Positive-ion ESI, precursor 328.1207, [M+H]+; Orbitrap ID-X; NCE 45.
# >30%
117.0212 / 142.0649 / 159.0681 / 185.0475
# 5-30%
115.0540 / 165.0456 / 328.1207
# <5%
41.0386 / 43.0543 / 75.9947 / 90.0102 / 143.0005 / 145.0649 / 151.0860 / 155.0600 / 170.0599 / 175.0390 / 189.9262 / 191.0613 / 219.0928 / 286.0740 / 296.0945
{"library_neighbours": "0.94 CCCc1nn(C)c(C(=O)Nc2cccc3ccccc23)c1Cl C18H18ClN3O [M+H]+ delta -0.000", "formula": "C18H18ClN3O", "fragments": "185.0475 C8H10ClN2O+, 159.0681 C7H12ClN2+, 142.0649 C10H8N+, 117.0212 C4H6ClN2+, 43.0543 C3H7+", "groups": "amide, benzene ring, pyrazole, aryl chloride", "name": "4-chloro-1-methyl-N-(2-naphthyl)-3-propyl-1H-pyrazole-5-carboxamide", "smiles": "CCCc1nn(C)c(C(=O)Nc2ccc3ccccc3c2)c1Cl"}
